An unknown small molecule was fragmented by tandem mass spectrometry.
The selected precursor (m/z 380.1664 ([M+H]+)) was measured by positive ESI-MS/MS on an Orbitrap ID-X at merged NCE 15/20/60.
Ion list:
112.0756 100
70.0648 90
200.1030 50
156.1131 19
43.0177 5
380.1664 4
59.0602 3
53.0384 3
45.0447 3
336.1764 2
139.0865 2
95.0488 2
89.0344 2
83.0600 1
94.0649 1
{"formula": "C14H25N3O9", "groups": "carboxylic acid, alcohol, primary amine", "smiles": "CC1OC(OC2C(O)C(O)C(O)C(O)C2O)C(N)CC1N=C(N)C(=O)O", "name": "Kasuminl", "main_genus": "Streptomyces"}
